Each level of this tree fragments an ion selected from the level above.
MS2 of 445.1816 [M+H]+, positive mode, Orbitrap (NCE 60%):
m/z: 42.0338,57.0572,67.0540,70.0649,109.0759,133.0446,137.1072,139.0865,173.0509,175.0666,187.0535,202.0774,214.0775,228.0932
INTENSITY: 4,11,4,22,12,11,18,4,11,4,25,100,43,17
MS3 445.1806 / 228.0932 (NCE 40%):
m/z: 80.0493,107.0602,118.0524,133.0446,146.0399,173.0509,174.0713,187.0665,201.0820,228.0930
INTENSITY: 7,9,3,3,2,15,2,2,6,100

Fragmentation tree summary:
C21H26FN6O2S+, minus C8H15N3O2S gives C13H11FN3+
Question: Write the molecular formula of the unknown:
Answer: C21H25FN6O2S
Question: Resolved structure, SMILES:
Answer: CCn1nc(C)c(S(=O)(=O)N(C)C2CN(c3ccc(-c4ccc(F)cc4)nn3)C2)c1C
